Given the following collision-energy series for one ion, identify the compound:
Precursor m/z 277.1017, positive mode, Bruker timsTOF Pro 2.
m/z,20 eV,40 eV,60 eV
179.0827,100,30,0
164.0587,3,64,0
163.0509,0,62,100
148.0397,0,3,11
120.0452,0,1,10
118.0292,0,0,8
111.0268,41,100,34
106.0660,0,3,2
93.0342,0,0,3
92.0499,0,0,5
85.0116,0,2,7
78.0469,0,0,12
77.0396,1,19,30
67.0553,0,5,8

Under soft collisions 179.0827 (C9H11N2O2+) leads; under hard collisions 163.0509 (C8H7N2O2+) leads.
{"adduct": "[M+H]+", "formula": "C14H16N2O2S", "smiles": "COc1ccc(C(N)=O)cc1NCCc1cccs1"}
